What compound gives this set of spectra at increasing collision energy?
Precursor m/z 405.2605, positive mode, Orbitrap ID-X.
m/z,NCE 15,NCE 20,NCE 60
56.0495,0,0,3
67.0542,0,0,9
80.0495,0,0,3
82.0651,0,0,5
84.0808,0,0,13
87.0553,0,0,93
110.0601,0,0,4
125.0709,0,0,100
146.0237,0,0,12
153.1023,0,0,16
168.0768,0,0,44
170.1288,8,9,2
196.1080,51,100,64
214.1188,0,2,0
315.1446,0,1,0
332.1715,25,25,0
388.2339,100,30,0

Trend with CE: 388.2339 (C20H30N5O3+) dominant early, 125.0709 (C6H9N2O+) dominant late.
Determine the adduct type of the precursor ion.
[M+NH4]+
Annotate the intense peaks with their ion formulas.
388.2339 C20H30N5O3+; 332.1715 C16H22N5O3+; 196.1080 C9H14N3O2+; 168.0768 C7H10N3O2+; 153.1023 C8H13N2O+; 146.0237 C8H4NO2+; 125.0709 C6H9N2O+; 87.0553 C3H7N2O+
Give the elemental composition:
C20H29N5O3
Annotation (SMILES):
CC(C)(C)NC(=O)c1cccc(NC(=O)N2CCC(N3CCNC3=O)CC2)c1
